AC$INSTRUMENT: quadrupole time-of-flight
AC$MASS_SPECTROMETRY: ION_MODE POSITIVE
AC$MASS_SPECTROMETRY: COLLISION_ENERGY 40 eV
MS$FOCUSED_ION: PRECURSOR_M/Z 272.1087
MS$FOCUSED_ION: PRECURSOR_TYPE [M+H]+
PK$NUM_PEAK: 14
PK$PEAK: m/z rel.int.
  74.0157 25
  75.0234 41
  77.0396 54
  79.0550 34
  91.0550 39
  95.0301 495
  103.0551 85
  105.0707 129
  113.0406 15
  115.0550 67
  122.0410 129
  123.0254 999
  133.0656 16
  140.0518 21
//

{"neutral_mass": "271.1009", "formula": "C16H14FNO2", "fragments": "123.0254 C7H4FO+, 122.0410 C7H5FN+, 95.0301 C6H4F+, 75.0234 C6H3+", "name": "4-fluoro-N-(3-phenyloxetan-3-yl)benzamide", "smiles": "O=C(NC1(c2ccccc2)COC1)c1ccc(F)cc1"}
